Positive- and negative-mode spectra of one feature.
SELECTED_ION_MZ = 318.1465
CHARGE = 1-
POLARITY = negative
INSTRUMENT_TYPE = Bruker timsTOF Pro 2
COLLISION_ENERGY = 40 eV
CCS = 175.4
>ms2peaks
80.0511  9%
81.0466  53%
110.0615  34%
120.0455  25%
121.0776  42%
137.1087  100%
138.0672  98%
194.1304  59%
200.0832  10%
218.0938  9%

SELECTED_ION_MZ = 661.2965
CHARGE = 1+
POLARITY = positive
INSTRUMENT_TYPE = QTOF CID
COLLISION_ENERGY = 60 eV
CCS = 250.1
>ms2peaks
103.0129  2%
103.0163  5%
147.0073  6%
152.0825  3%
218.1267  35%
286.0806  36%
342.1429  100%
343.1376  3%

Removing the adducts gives 319.1538 from 318.1465 as [M-H]-, 319.1536 from 661.2965 as [2M+Na]+.
{"formula": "C16H21N3O4", "fragments": "from the [2M+Na]+ precursor, 342.1429 C16H21N3NaO4+, 286.0806 C12H13N3NaO4+, 218.1267 C10H17N3NaO+, 147.0073 C8H3O3+, 103.0163 C5H4NaO+", "smiles": "Cc1cc(C(=O)N(C)Cc2ccc(C(=O)O)o2)nn1C(C)(C)C"}
